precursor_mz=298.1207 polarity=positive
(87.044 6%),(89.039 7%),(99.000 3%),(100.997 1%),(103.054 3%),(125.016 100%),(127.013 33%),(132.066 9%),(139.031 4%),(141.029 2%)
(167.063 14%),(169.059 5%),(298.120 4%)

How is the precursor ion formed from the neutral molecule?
[M+H]+
Possible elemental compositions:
C15H20ClNO3 (+0.8 ppm), C11H21F2N3S2 (-3.6 ppm), C9H21ClN5O2P (+4.3 ppm), C8H14F3N7O2 (-9.0 ppm), C12H19F3NO2P (+9.7 ppm); 32 CHNOPSFCl formulas within 10 ppm
Elemental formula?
C15H20ClNO3
Any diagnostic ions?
125.016 = chlorobenzyl
What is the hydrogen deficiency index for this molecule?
6
Substructure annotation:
amide; benzene ring; aryl chloride
Report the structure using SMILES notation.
CC(C)C(NC(=O)C1COCCO1)c1ccccc1Cl
Instrument:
Bruker timsTOF Pro 2
Collision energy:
stepped 20/40/60 eV
Collision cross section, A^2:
164.1
